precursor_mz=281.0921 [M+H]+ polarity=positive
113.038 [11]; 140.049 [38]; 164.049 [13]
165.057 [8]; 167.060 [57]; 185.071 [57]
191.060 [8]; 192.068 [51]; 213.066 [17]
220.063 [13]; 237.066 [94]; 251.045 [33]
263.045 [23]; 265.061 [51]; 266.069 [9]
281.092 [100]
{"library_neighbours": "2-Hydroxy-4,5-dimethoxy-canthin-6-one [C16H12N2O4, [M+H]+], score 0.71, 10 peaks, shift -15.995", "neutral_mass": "280.0848", "candidate_formulas": "C16H12N2O3 (+0.1 ppm), C8H13F5N2O3 (+0.7 ppm), C8H14ClFN6O2 (-0.9 ppm), C9H17F4O3P (-1.1 ppm), C10H18Cl2N4O (-3.4 ppm); 19 CHNOPSFCl formulas within 5 ppm", "formula": "C16H12N2O3", "class": "Indolonaphthyridine alkaloids", "np_class": "Alkaloids / Tryptophan alkaloids / Carboline alkaloids", "groups": "methoxy, benzene ring, pyridine, indole", "name": "4,5-DIMETHOXYCANTHIN-6-ONE", "smiles": "COc1c(OC)c2nccc3c4ccccc4n(c1=O)c23", "reported_from": "Picrasma quassioides", "instrument": "Orbitrap ID-X, MSn scans merged into one pseudo-MS2", "collision_energy": "NCE 20/40/45/60 merged"}
